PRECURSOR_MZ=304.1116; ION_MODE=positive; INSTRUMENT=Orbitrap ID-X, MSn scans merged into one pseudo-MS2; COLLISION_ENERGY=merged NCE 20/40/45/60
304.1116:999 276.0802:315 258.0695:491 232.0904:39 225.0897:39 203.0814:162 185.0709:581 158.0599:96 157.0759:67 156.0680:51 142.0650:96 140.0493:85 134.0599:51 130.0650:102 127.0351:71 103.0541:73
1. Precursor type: [M+H]+
2. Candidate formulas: C15H17N3O2S (+0.6 ppm), C13H19FNO4P (+2.5 ppm), C12H18FN3O3S (-3.2 ppm), C12H15F6NO (-4.8 ppm); 22 CHNOPSFCl formulas within 5 ppm
3. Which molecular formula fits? C15H17N3O2S
4. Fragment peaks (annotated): 276.0802 C13H14N3O2S+, 258.0695 C13H12N3OS+, 232.0904 C12H14N3S+
5. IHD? 9
6. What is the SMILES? CCOC(=O)c1cnc(SC)nc1Nc1ccccc1C
